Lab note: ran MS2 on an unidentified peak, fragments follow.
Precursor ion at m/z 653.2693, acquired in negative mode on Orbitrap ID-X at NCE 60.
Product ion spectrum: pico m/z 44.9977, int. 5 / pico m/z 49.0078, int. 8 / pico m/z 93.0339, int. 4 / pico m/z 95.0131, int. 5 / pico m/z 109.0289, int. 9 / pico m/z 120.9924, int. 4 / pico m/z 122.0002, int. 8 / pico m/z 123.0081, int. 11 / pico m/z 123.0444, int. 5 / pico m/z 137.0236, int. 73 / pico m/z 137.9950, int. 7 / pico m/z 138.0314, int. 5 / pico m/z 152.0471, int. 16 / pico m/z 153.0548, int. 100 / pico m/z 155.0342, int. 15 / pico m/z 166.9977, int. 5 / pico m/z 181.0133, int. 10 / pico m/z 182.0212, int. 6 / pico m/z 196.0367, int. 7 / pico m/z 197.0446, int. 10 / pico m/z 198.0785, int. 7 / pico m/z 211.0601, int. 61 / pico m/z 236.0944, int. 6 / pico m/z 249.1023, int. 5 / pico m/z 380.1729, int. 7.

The [M+HCOO]- assignment implies a neutral mass of 653.2693 - 44.9982 = 608.2711 Da.
formula_candidates=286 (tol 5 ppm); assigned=C33H40N2O9; error=-3.8 ppm; rdbe=15
Fragment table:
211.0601 C10H11O5-, loss of C24H30N2O6
197.0446 C9H9O5-, loss of C25H32N2O6
155.0342 C7H7O4-, loss of C27H34N2O7
153.0548 C8H9O3-, loss of C26H32N2O8
152.0471 C8H8O3-, loss of C26H33N2O8
109.0289 C6H5O2-, loss of C28H36N2O9
49.0078 C4H-, loss of C30H40N2O11
Interpreted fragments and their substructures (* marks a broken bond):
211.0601 *OC(=O)c1cc(OC)c(OC)c(OC)c1
What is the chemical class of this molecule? Yohimbine alkaloids
This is reserpine (C33H40N2O9): COC(=O)C1C2CC3c4[nH]c5cc(OC)ccc5c4CCN3CC2CC(OC(=O)c2cc(OC)c(OC)c(OC)c2)C1OC
